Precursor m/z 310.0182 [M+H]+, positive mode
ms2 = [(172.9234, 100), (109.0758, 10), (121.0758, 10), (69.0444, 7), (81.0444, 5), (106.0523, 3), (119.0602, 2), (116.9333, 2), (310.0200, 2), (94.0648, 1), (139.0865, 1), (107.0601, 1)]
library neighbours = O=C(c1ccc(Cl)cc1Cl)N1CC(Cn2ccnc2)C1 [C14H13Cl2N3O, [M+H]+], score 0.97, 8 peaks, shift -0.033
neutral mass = 309.0113
formula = C12H12BrN3O2
fragments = 172.9234 C5H2BrO2+, 121.0758 C7H9N2+, 109.0758 C6H9N2+, 81.0444 C4H5N2+, 69.0444 C3H5N2+
smiles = O=C(c1ccc(Br)o1)N1CC(Cn2ccnc2)C1
instrument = Orbitrap ID-X
collision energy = 45% (normalized)
